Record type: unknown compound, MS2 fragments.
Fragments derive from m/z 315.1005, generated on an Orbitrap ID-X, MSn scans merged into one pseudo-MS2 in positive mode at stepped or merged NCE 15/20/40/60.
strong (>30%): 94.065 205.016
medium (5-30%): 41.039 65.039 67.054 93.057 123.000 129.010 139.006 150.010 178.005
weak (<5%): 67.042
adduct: [M+H]+
fragments: 205.016 C10H6ClN2O+; 94.065 C6H8N+; 93.057 C6H7N+; 67.042 C4H5N+; 65.039 C5H5+
formula: C16H15ClN4O
rdbe: 11
groups: amide, benzene ring, pyrazole, aryl chloride
smiles: O=C(NC(C)c1ccc[nH]1)c1cn[nH]c1-c1cccc(Cl)c1
